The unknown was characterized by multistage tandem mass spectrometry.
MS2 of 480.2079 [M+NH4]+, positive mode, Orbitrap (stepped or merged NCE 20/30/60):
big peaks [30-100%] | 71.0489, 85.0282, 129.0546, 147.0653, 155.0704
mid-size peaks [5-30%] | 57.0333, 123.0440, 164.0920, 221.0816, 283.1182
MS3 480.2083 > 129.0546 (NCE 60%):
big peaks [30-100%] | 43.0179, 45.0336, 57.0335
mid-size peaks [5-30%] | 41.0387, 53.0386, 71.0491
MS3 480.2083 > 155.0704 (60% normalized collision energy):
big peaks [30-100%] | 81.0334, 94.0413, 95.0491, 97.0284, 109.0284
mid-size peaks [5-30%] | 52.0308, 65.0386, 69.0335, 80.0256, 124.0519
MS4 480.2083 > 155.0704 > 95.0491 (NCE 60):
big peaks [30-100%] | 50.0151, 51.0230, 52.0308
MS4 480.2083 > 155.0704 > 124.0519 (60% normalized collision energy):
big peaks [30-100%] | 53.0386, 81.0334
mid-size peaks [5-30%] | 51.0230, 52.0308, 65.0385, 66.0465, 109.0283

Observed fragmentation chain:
C20H34NO12+ -(C14H25NO9)-> C6H9O3+
C20H34NO12+ -(C12H23NO9)-> C8H11O3+ -(C2H4O2)-> C6H7O+
C20H34NO12+ -(C12H23NO9)-> C8H11O3+ -(CH3O)-> C7H8O2+
What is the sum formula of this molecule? C20H30O12
Deduced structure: COc1ccc(OC2OC(COC3OC(C)C(O)C(O)C3O)C(O)C(O)C2O)cc1OC
